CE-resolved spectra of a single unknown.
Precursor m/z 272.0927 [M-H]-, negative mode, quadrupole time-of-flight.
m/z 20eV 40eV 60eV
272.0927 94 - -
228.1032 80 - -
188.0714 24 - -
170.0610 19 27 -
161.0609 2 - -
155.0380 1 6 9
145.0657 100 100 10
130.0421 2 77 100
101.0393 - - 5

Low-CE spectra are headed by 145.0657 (C10H9O-); high-CE spectra are headed by 130.0421 (C9H6O-).
{"fragments": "228.1032 C14H14NO2-, 188.0714 C11H10NO2-, 170.0610 C11H8NO-, 145.0657 C10H9O-, 130.0421 C9H6O-", "formula": "C15H15NO4", "smiles": "CCc1ccc2occ(C(=O)NC3COC(=O)C3)c2c1"}
